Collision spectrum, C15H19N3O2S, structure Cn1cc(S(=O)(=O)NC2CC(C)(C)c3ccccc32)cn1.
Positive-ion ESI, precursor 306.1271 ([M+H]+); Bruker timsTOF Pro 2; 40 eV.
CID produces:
[79.9800,12] [81.0448,4] [82.0524,5] [83.0605,100] [91.0545,3] [117.0701,7] [145.0071,9] [145.1017,18] [162.0338,64] [164.0314,5]
Ion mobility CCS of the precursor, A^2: 171.2
